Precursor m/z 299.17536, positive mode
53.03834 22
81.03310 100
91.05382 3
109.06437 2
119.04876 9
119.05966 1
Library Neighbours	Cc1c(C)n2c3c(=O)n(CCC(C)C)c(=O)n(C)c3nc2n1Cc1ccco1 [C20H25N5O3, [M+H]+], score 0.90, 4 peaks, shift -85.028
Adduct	[M+H]+
Neutral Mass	298.1681
Formula	C18H22N2O2
Fragments	119.04876 C8H7O+, 91.05382 C7H7+, 81.03310 C5H5O+, 53.03834 C4H5+
Groups	amide, secondary amine, benzene ring, piperidine, furan
Smiles	Cc1ccc(C(=O)N2CCC(NCc3ccco3)CC2)cc1
Instrument	Orbitrap ID-X
Collision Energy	NCE 60%
